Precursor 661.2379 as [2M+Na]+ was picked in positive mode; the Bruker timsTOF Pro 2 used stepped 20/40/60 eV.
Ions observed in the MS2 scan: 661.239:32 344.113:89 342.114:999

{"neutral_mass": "319.1242", "formula": "C17H21NO3S", "fragments": "342.114 C17H21NNaO3S+"}
